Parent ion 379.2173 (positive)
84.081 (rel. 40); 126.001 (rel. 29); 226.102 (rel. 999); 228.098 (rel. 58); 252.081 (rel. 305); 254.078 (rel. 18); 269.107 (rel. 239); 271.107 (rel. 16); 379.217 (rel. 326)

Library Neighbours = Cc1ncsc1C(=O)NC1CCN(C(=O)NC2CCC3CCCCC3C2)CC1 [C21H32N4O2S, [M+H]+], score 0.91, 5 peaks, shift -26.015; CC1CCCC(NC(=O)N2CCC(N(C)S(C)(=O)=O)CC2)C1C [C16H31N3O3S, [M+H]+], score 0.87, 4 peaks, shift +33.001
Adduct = [M+H]+
Neutral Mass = 378.2089
Candidate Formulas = C14H25F3N8O (-0.8 ppm), C19H30N4O2S (+2.8 ppm), C15H30N4O7 (-3.8 ppm), C12H30F3N6O2P (-5.2 ppm), C16H26N8O3 (-7.3 ppm); 50 CHNOPSFCl formulas within 10 ppm
Formula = C19H30N4O2S
Precursor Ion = C19H31N4O2S+
Smiles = Cc1ncsc1C(=O)NC1CCN(C(=O)NC2CCCCCCC2)CC1
Instrument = Bruker timsTOF Pro 2
Collision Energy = 20 eV
Ccs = 194.9
